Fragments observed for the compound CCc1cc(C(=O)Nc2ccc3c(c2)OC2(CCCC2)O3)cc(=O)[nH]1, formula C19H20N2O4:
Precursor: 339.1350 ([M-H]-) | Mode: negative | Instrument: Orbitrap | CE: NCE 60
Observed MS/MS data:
- above 30% of base peak: 94.0657 [C6H8N-], 122.0605 [C7H8NO-], 149.0111 [C7H3NO3-], 150.0190 [C7H4NO3-], 216.0659 [C12H10NO3-]
- 5-30%: 41.9980 [CNO-], 134.0240 [C7H4NO2-]
